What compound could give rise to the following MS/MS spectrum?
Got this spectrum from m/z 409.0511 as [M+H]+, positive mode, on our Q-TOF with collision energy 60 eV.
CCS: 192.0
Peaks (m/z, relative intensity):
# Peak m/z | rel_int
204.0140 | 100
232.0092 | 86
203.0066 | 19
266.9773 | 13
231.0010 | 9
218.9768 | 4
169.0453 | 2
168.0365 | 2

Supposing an [M+H]+ ion, M works out to 409.0511 - 1.0073 = 408.0438 Da.
A 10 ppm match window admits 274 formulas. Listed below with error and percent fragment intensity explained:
C16H11F3N6S2 -0.1 ppm, 100%
C16H12N2O11 -0.7 ppm, 100%
C12H8F4N6O6 -0.8 ppm, 100%
C19H15Cl2FN2O3 -1.4 ppm, 100%
No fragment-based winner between C19H15Cl2FN2O3 and C16H12N2O11; C19H15Cl2FN2O3 is assigned (-1.4 ppm, RDBE 12).
Subformula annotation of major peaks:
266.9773 C13H6Cl2FO+, loss of C6H10N2O2
231.0010 C13H5ClFO+, loss of C6H11ClN2O2
218.9768 C12H5Cl2+, loss of C7H11FN2O3
204.0140 C12H6ClF+, loss of C7H10ClN2O3
203.0066 C12H5ClF+, loss of C7H11ClN2O3
Taken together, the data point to O=C(NCCN1C(=O)CCC1=O)c1ccc(F)cc1-c1ccc(Cl)c(Cl)c1 (C19H15Cl2FN2O3).
